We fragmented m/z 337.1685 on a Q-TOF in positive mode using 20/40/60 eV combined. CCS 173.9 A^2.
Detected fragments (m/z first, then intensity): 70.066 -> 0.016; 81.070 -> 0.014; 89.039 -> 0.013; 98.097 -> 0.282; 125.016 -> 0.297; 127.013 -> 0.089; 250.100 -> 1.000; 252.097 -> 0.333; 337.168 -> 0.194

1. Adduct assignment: [M+H]+
2. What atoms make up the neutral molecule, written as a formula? C18H25ClN2O2
3. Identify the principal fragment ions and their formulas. 250.100 C14H17ClNO+; 125.016 C7H6Cl+; 98.097 C6H12N+
4. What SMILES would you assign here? O=C(Cc1ccccc1Cl)N1CCCCC1CN1CCOCC1
